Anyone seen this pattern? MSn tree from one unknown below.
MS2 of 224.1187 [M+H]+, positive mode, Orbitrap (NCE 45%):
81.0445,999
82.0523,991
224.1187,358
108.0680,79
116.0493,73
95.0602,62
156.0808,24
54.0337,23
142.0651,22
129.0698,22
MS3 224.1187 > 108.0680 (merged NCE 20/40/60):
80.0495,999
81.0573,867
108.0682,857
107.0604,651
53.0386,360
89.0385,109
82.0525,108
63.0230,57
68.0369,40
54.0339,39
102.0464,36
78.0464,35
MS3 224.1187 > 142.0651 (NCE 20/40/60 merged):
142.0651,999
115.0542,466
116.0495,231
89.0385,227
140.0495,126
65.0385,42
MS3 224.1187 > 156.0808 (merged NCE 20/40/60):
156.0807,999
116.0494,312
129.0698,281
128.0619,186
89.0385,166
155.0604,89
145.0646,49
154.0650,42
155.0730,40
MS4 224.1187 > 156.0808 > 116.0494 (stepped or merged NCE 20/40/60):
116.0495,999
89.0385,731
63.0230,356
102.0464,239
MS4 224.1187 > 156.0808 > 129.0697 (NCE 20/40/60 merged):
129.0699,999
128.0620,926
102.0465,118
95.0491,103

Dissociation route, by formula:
C14H14N3+ -(C8H6N)-> C6H8N2+
C14H14N3+ -(C4H6N2)-> C10H8N+
C14H14N3+ -(C3H4N2)-> C11H10N+ -(C3H4)-> C8H6N+
C14H14N3+ -(C3H4N2)-> C11H10N+ -(CHN)-> C10H9+
1. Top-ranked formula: C14H13N3
2. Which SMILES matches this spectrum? N#Cc1ccc(C2CCCc3cncn32)cc1
3. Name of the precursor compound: Fadrozole
